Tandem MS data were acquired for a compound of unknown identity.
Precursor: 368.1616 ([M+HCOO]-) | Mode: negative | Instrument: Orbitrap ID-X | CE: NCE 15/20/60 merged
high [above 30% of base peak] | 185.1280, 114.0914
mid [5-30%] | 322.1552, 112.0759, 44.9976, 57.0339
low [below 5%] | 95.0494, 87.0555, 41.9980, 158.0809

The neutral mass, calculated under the [M+HCOO]- assumption, is 368.1616 - 44.9982 = 323.1634 Da.
Formula: C16H22FN3O3, -3.5 ppm, RDBE 7 (one of 14 candidates at 5 ppm).
Proposed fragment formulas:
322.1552 C16H21FN3O3-, loss of formic acid from the adduct (CH2O2)
185.1280 C9H17N2O2-, loss of C8H6FNO3
114.0914 C6H12NO-, loss of C11H11FN2O4
112.0759 C6H10NO-, loss of C11H13FN2O4
95.0494 C6H7O-, loss of C11H16FN3O4
87.0555 C3H7N2O-, loss of C14H16FNO4
57.0339 C3H5O-, loss of C14H18FN3O4
44.9976 CHO2-, loss of C16H22FN3O3
Fragment-to-structure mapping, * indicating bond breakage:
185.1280 *OC1CCCC(NC(=O)NCC)C1
114.0914 *NC1CCCC(O*)C1
112.0759 *NC1CCCC(O*)C1
95.0494 *OC1CCCC(*)C1
Match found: C16H22FN3O3 / CCNC(=O)NC1CCCC(OC(=O)Nc2ccc(F)cc2)C1
